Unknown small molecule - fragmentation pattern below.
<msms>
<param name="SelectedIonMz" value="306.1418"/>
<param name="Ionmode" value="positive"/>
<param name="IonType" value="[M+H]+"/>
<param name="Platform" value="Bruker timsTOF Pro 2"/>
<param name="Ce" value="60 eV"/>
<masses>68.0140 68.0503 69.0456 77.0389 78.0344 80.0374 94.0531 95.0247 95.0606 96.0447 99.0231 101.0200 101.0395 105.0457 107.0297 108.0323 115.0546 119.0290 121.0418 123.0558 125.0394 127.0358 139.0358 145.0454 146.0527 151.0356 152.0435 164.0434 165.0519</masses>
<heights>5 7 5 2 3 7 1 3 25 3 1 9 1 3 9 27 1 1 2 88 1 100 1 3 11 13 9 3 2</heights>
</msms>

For [M+H]+ the neutral molecule weighs 306.1418 - 1.0073 = 305.1345.
Against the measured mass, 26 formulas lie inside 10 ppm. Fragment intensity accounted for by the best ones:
C11H15N9O2 -1.1 ppm, 87%
C16H17F2N3O +1.8 ppm, 97%
C13H18F3N3O2 -1.9 ppm, 92%
C13H21F2N3OS -9.2 ppm, 89%
C16H17F2N3O is favoured by the fragmentation data (+1.8 ppm; RDBE 9).
Top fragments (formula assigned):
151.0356 C9H5F2+, loss of C7H13N3O
127.0358 C7H5F2+, loss of C9H13N3O
123.0558 C6H7N2O+, loss of C10H11F2N
108.0323 C5H4N2O+, loss of C11H14F2N
95.0606 C5H7N2+, loss of C11H11F2NO
Substructure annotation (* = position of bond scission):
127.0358 *Cc1ccc(F)c(F)c1
123.0558 *C(=O)c1cn[nH]c1CC
108.0323 *Cc1[nH]ncc1C(*)=O
95.0606 *c1cn[nH]c1CC
We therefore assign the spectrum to CCc1[nH]ncc1C(=O)N1CC(Cc2ccc(F)c(F)c2)C1, a compound of formula C16H17F2N3O.
